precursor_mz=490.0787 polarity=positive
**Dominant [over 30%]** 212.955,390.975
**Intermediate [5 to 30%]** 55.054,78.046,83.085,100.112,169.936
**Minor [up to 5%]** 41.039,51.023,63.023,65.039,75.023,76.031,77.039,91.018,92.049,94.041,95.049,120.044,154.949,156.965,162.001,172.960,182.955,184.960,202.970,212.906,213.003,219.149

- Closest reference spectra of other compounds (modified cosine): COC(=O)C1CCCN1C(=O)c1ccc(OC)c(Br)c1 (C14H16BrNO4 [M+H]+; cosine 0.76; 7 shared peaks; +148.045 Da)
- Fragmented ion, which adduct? [M+H]+
- Monoisotopic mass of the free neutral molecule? 489.0722
- Give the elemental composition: C22H24BrN3O3S
- SMILES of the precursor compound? COc1ccc(C(=O)NC(=S)Nc2ccccc2C(=O)NC2CCCCC2)cc1Br
- Which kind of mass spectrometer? Orbitrap ID-X, MSn scans merged into one pseudo-MS2
- Collision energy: stepped or merged NCE 15/20/40/60
